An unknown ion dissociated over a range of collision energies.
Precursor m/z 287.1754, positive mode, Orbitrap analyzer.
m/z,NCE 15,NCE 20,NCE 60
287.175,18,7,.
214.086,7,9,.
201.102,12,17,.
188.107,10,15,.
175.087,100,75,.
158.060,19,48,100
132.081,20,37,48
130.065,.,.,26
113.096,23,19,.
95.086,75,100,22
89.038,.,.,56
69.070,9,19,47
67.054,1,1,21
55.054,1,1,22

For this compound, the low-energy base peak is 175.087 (C10H11N2O+) and the high-energy base peak is 158.060 (C10H8NO+).
Question: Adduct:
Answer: [M+H]+
Question: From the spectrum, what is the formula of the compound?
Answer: C17H22N2O2
Question: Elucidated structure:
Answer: c12ccccc1n(C)c(C(=O)NC1CCOC(C)(C)C1)c2
